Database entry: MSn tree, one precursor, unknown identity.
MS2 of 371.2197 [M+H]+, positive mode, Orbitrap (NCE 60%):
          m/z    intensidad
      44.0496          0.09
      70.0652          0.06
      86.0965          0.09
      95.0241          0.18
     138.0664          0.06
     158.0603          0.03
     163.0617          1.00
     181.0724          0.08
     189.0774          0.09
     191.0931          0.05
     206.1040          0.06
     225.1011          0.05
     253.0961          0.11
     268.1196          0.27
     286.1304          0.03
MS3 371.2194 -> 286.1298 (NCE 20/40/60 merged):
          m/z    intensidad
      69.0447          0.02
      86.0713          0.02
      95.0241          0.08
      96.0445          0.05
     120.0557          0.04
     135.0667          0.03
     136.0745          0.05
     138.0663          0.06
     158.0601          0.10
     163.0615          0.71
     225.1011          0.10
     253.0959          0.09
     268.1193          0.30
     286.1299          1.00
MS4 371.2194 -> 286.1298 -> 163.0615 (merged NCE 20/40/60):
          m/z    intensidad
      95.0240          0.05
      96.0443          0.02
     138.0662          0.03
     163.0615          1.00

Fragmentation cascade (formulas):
C19H27N6O2+ -(C5H11N)-> C14H16N5O2+ -(C7H9NO)-> C7H7N4O+
FORMULA: C19H26N6O2
SMILES: COc1ccc(NC(=O)c2cnc(N3CCN(C(C)C)CC3)nc2N)cc1
